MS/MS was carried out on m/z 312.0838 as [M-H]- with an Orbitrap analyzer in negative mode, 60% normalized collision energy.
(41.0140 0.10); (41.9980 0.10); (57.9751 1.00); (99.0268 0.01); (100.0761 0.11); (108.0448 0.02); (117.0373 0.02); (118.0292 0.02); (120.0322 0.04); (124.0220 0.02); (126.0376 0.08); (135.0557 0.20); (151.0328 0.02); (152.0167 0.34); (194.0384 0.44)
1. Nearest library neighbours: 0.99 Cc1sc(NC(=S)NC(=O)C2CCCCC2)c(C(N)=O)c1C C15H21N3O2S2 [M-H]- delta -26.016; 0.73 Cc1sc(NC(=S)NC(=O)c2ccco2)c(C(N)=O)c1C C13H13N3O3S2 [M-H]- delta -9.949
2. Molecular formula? C13H19N3O2S2
3. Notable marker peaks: 41.9980 = cyanate
4. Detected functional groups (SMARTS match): amide, thiophene
5. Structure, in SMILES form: Cc1sc(NC(=S)NC(=O)CC(C)C)c(C(N)=O)c1C
